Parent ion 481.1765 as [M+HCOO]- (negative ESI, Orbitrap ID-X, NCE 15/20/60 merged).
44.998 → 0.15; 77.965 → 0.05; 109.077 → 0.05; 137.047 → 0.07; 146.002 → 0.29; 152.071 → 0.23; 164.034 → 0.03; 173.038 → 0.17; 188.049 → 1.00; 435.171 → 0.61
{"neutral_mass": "436.1780", "formula": "C20H28N4O5S", "precursor_ion": "C21H29N4O7S-", "fragments": "435.171 C20H27N4O5S-; 109.077 C6H9N2-; 77.965 NO2S-", "neutral_losses": "CH2O2 (formic acid from the adduct) to 435.171", "name": "N-(3,5-DIMETHOXYPHENYL)-1-{[1-(PROPAN-2-YL)-1H-IMIDAZOL-4-YL]SULFONYL}PIPERIDINE-4-CARBOXAMIDE", "smiles": "COc1cc(NC(=O)C2CCN(S(=O)(=O)c3cn(C(C)C)cn3)CC2)cc(OC)c1"}
